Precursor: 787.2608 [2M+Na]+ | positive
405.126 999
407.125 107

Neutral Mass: 382.1351
Formula: C21H22N2O3S
Instrument: Bruker timsTOF Pro 2
Collision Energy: 40 eV
Ccs: 280.6
